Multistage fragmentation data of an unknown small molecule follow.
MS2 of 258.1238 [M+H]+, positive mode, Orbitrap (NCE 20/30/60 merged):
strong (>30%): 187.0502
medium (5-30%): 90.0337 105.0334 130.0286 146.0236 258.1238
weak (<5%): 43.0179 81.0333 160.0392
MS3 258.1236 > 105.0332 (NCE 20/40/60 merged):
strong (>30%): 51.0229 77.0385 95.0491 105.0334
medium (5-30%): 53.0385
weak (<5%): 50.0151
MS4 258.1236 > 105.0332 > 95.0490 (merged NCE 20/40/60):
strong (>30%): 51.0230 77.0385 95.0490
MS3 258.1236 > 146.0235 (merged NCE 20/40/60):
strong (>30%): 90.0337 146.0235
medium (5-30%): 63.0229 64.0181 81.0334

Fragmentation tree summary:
C14H16N3O2+ -(C7H11N3O)-> C7H5O+
Q: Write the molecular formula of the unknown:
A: C14H15N3O2
Q: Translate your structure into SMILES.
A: Cc1nnc(-c2ccccc2C(=O)N2CCCC2)o1
Q: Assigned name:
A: 2-methyl-5-[2-(pyrrolidine-1-carbonyl)phenyl]-1,3,4-oxadiazole
